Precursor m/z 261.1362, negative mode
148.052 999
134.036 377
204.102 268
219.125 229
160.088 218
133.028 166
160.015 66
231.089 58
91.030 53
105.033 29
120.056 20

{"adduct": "[M-H]-", "candidate_formulas": "C13H18N4O2 (+1.9 ppm), C13H26OS2 (+3.7 ppm), C11H23N2O3P (-4.4 ppm), C8H19ClN8 (+5.2 ppm); 8 CHNOPSFCl formulas within 10 ppm", "formula": "C13H18N4O2", "groups": "amide; urea; pyridine; pyrrolidine", "smiles": "CC(=O)N(C)c1ccc(NC(=O)N2CCCC2)cn1", "instrument": "Bruker timsTOF Pro 2", "collision_energy": "40 eV", "ccs": "168.6"}
